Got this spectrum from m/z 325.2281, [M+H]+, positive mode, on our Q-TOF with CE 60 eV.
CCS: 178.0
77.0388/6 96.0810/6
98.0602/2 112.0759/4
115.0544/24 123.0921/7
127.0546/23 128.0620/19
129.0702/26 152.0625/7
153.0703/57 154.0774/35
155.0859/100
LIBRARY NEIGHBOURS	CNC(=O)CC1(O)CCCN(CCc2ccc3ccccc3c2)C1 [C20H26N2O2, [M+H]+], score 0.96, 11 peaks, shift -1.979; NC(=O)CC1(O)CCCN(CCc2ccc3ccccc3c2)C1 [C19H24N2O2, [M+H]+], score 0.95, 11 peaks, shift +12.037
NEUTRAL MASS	324.2202
CANDIDATE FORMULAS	C18H29FN2O2 (-1.5 ppm), C21H28N2O (+2.0 ppm), C18H32N2OS (-8.4 ppm); 17 CHNOPSFCl formulas within 10 ppm
FORMULA	C21H28N2O
NAME	1-[2-(naphthalen-2-yl)ethyl]-N-(propan-2-yl)piperidine-4-carboxamide
SMILES	c1c(CCN2CCC(C(=O)NC(C)C)CC2)ccc2ccccc12
